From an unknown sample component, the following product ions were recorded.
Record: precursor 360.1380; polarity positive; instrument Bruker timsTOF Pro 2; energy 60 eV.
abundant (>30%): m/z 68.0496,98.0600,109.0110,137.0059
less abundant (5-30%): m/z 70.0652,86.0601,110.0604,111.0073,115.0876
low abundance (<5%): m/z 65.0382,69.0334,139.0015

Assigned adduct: [M+H]+. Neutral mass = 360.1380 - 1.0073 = 359.1307 Da.
Mass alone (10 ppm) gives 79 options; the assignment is C18H21N3O3S, error +1.0 ppm, RDBE 10.
Interpreting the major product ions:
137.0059 C7H5OS+, loss of C11H17N3O2
110.0604 C6H8NO+, loss of C12H14N2O2S
109.0110 C6H5S+, loss of C12H17N3O3
98.0600 C5H8NO+, loss of C13H14N2O2S
86.0601 C4H8NO+, loss of C14H14N2O2S
70.0652 C4H8N+, loss of C14H14N2O3S; pyrrolinium (proline/pyrrolidine immonium)
68.0496 C4H6N+, loss of C14H16N2O3S
Suggested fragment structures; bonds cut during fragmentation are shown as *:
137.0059 *Sc1ccccc1C(*)=O
110.0604 *Cc1c(C)noc1C
109.0110 *Sc1ccccc1*
98.0600 *c1c(C)noc1C
What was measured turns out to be Cc1noc(C)c1CSc1ccccc1C(=O)N1CCC(C(N)=O)C1, i.e. C18H21N3O3S.
